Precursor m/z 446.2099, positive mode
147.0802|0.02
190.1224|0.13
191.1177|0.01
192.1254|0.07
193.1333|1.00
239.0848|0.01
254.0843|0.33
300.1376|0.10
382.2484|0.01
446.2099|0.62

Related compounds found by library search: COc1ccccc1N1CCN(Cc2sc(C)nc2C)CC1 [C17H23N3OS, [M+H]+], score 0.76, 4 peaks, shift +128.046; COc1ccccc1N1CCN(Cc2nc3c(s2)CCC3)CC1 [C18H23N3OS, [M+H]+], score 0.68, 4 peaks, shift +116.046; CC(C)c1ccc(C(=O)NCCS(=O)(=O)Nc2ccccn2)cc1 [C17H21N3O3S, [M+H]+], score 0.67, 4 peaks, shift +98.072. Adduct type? [M+H]+. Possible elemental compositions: C23H31N3O4S (-2.0 ppm), C16H36N3O7PS (+3.3 ppm), C18H34F2NO7P (-3.3 ppm), C17H37Cl2N5O2S (-4.2 ppm); 71 CHNOPSFCl formulas within 5 ppm. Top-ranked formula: C23H31N3O4S. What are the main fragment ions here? 300.1376 C13H22N3O3S+, 254.0843 C12H16NO3S+, 193.1333 C11H17N2O+, 192.1254 C11H16N2O+, 190.1224 C12H16NO+. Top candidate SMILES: COc1ccccc1N1CCN(S(=O)(=O)CCNC(=O)CCCc2ccccc2)CC1. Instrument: Orbitrap ID-X. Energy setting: NCE 20%.
